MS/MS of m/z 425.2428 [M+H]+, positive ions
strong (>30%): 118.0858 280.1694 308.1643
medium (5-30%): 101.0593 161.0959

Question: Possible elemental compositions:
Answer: C15H30F2N8O4 (-0.7 ppm), C17H33F5N2O4 (-1.2 ppm), C25H32N2O4 (-1.6 ppm), C22H33FN2O5 (-4.3 ppm), C18H29F5N6 (-4.4 ppm); 39 CHNOPSFCl formulas within 5 ppm
Question: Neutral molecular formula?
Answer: C25H32N2O4
Question: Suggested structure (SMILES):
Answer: COC(=O)CCCNC(=O)C(Cc1ccccc1)NC(=O)c1ccc(C(C)(C)C)cc1
Question: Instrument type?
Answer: Orbitrap ID-X
Question: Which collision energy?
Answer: NCE 20%
